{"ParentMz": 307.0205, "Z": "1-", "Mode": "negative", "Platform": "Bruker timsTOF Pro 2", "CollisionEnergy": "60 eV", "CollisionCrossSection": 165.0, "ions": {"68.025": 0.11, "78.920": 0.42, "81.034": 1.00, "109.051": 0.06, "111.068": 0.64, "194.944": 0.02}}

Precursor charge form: [M-H]-. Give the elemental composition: C12H13BrN4O. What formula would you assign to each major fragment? 111.068 C4H7N4-; 109.051 C4H5N4-; 78.920 Br-; 68.025 C2H2N3-. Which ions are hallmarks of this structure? 78.920 = bromide. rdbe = 8. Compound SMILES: CN(Cc1nnc[nH]1)C(=O)Cc1cccc(Br)c1.
